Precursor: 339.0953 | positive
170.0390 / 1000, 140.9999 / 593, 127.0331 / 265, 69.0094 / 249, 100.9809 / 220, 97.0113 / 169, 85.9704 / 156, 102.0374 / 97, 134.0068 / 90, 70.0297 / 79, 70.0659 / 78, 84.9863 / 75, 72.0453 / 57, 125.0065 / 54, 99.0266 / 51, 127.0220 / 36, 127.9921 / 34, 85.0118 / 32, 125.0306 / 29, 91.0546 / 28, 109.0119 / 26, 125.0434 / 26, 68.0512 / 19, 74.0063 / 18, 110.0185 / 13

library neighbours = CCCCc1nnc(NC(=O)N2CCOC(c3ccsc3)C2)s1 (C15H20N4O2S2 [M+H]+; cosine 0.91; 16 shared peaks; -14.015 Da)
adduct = [M+H]+
candidate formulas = C8H16Cl2N10O (-1.6 ppm), C13H17ClF6O (+2.4 ppm), C14H18N4O2S2 (+2.7 ppm), C9H16FN6O5P (-7.0 ppm), C13H17F3N2O3S (-9.4 ppm); 101 CHNOPSFCl formulas within 10 ppm
formula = C14H18N4O2S2
fragments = 170.0390 C6H8N3OS+; 134.0068 C7H4NS+; 127.0331 C5H7N2S+; 97.0113 C5H5S+; 84.9863 C2HN2S+; 70.0659 C4H8N+; 70.0297 C3H4NO+; 69.0094 C2HN2O+
smiles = CCCc1nnc(NC(=O)N2CCOC(c3ccsc3)C2)s1
name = N-(5-propyl-1,3,4-thiadiazol-2-yl)-2-(thiophen-3-yl)morpholine-4-carboxamide
instrument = Bruker timsTOF Pro 2
collision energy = 60 eV
ccs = 183.8
